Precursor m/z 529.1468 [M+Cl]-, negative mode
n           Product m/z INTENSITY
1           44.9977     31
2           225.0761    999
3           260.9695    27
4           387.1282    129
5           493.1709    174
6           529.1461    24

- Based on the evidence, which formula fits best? C24H30O11
- Into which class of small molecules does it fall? Organic oxygen compounds > Organooxygen compounds > Carbohydrates and carbohydrate conjugates
- Name: challenge-204
- Predicted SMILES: c1(OC2OC(CO)C(O)C(O)C2O)ccc(COC(=O)C(O)(Cc2ccc(O)cc2)C(C)O)cc1
- Instrument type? Orbitrap ID-X
- Energy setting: NCE 15%
